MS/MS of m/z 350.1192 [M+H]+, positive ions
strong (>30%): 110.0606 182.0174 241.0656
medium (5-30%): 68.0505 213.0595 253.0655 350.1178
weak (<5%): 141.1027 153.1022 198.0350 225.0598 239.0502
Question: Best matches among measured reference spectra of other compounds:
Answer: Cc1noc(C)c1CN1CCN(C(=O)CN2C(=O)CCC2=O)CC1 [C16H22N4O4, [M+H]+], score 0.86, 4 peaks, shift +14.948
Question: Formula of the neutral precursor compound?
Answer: C16H17ClFN5O
Question: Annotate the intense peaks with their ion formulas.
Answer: 253.0655 C11H11ClFN4+; 241.0656 C10H11ClFN4+; 110.0606 C6H8NO+; 68.0505 C4H6N+
Question: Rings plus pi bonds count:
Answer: 10
Question: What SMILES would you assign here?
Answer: Cc1noc(C)c1CN(C)Cc1cn(-c2ccc(F)c(Cl)c2)nn1
Question: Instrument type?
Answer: Bruker timsTOF Pro 2
Question: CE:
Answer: 20 eV
Question: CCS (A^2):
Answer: 185.3
